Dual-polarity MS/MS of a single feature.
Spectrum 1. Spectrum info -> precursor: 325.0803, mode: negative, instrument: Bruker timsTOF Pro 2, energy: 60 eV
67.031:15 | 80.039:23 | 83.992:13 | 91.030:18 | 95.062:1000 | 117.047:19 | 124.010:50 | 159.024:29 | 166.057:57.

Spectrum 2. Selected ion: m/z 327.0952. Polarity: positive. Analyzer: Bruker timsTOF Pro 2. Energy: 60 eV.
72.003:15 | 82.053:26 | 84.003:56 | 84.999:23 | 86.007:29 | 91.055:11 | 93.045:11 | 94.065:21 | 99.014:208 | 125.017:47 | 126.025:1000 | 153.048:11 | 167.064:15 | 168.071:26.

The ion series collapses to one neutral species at 326.0876 from 325.0803 as [M-H]-; 326.0879 from 327.0952 as [M+H]+.
Q: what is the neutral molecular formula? C13H18N4O2S2
Main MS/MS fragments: from the [M+H]+ precursor, 126.025 C5H6N2S+, 125.017 C5H5N2S+, 99.014 C4H5NS+
Enter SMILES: c1(NS(=O)(=O)c2cnn(CC)c2)nc2c(s1)CC(C)CC2
Putative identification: 1-ethyl-N-(6-methyl-4,5,6,7-tetrahydro-1,3-benzothiazol-2-yl)-1H-pyrazole-4-sulfonamide
